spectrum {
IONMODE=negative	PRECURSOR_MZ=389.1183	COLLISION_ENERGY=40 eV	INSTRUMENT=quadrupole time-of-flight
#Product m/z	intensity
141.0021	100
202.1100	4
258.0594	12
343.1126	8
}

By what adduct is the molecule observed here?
[M+HCOO]-
Which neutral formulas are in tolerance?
C18H20N2O3S (+1.8 ppm), C19H21O4P (+6.8 ppm), C10H19ClF2N6O3 (+7.5 ppm), C12H20ClF3N4O2 (-7.5 ppm), C15H16N6O4 (-9.3 ppm); 80 CHNOPSFCl formulas within 10 ppm
Composition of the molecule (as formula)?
C18H20N2O3S
Identified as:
2-({3-[(benzenesulfonyl)methyl]phenyl}amino)-N-cyclopropylacetamide
What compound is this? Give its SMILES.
O=C(CNc1cccc(CS(=O)(=O)c2ccccc2)c1)NC1CC1
